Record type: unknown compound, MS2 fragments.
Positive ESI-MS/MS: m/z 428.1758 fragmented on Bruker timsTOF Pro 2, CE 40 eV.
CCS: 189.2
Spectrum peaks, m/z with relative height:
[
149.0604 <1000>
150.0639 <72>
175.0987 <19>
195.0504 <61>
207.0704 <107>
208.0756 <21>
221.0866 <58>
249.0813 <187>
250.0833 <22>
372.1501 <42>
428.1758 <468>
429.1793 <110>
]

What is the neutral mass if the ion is [M+H]+? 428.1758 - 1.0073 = 427.1685 Da.
Neutral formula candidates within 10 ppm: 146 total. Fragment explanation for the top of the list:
C17H28ClF2N3O5 -0.1 ppm, 92%
C16H28F2N3O6P +0.3 ppm, 92%
C16H20F3N9O2 -1.6 ppm, 92%
C21H25N5O3S +1.7 ppm, 94%
No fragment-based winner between C21H25N5O3S and C16H20F3N9O2; C21H25N5O3S is assigned (+1.7 ppm, RDBE 12).
Interpretation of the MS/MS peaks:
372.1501 C18H22N5O2S+, loss of C3H4O
249.0813 C11H13N4OS+, loss of C10H13NO2
221.0866 C10H13N4S+, loss of C11H13NO3
207.0704 C9H11N4S+, loss of C12H15NO3
149.0604 C9H9O2+, loss of C12H17N5OS
Pieces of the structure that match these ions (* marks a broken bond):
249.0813 *C(=O)CCc1c(C)nc2nc(SC)nn2c1C
221.0866 *CCc1c(C)nc2nc(SC)nn2c1C
207.0704 *Cc1c(C)nc2nc(SC)nn2c1C
149.0604 *Cc1ccc2c(c1)OCCO2
It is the C21H25N5O3S compound drawn as CSc1nc2nc(C)c(CCC(=O)N(C)Cc3ccc4c(c3)OCCO4)c(C)n2n1.
